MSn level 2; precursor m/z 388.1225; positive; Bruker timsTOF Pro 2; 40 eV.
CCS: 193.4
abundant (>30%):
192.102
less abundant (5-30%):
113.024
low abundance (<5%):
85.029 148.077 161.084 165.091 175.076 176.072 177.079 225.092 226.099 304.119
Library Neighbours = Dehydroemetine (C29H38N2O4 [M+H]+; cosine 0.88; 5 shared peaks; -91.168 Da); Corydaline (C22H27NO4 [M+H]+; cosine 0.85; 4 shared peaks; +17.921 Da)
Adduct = [M+H]+
Candidate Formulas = C20H21NO5S (+3.0 ppm), C10H20ClF2N9OS (-4.1 ppm), C10H22F4N3O6P (-7.8 ppm), C18H20F3NO3S (+9.4 ppm), C10H23ClFN9S2 (-9.9 ppm); 135 CHNOPSFCl formulas within 10 ppm
Formula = C20H21NO5S
Fragments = 192.102 C11H14NO2+, 177.079 C10H11NO2+, 113.024 C5H5O3+
Groups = carboxylic acid; amide; methoxy; benzene ring; thiophene
Name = 2-[6,7-dimethoxy-1-(thiophen-2-yl)-1,2,3,4-tetrahydroisoquinoline-2-carbonyl]cyclopropane-1-carboxylic acid
Smiles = COc1cc2c(cc1OC)C(c1cccs1)N(C(=O)C1CC1C(=O)O)CC2
